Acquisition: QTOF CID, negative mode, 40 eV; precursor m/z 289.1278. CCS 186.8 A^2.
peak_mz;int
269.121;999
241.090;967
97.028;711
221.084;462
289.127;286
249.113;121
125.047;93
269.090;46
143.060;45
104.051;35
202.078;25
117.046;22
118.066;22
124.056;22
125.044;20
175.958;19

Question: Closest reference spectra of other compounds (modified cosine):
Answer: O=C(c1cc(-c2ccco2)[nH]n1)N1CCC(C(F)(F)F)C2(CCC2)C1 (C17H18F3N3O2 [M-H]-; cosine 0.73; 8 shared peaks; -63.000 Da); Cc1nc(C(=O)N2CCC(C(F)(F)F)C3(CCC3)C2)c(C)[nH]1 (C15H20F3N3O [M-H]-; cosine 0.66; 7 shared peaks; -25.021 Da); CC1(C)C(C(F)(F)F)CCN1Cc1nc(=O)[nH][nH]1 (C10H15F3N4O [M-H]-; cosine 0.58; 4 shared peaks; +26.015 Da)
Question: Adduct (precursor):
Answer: [M-H]-
Question: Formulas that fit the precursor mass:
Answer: C12H17F3N4O (-1.3 ppm), C9H18N6O5 (+4.2 ppm), C9H18F4N4O2 (-5.2 ppm), C12H22F4OS (+8.0 ppm); 23 CHNOPSFCl formulas within 10 ppm
Question: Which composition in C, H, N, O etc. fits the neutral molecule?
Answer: C12H17F3N4O
Question: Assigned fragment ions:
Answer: 269.121 C12H15F2N4O-; 249.113 C12H14FN4O-; 241.090 C10H11F2N4O-; 221.084 C10H10FN4O-; 125.047 C4H5N4O-; 97.028 C3H4F3-
Question: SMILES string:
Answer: O=c1nc(CN2CCC(C(F)(F)F)C3(CCC3)C2)[nH][nH]1
Question: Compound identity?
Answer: 5-{[9-(trifluoromethyl)-6-azaspiro[3.5]nonan-6-yl]methyl}-2,3-dihydro-1H-1,2,4-triazol-3-one
